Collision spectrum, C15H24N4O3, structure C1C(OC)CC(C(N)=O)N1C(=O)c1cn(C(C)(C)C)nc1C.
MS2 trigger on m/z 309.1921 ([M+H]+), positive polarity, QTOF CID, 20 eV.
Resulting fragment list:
100.076|7(C5H10NO+) 109.040|24(C5H5N2O+) 145.097|6(C6H13N2O2+) 165.102|49(C9H13N2O+) 208.109|100(C10H14N3O2+) 236.103|45(C11H14N3O3+) 253.130|3(C11H17N4O3+) 264.172|13(C14H22N3O2+) 292.166|14(C15H22N3O3+) 309.193|7(C15H25N4O3+)
